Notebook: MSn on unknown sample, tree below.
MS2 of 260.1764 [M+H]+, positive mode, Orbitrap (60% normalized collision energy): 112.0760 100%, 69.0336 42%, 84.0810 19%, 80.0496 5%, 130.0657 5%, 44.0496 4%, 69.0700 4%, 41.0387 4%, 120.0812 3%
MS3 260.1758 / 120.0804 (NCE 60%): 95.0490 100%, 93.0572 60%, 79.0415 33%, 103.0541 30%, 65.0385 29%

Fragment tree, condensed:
C15H22N3O+, minus C7H12N2O gives C8H10N+
Formula	C15H21N3O
Smiles	O=C1CCCN1CCN1CCCC1c1cccnc1
